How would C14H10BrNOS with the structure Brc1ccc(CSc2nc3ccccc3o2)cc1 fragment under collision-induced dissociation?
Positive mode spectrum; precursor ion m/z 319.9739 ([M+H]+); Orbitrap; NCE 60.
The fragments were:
above 30% of base peak: [168.9648]
5-30%: [90.0461]
below 5%: [89.0383]
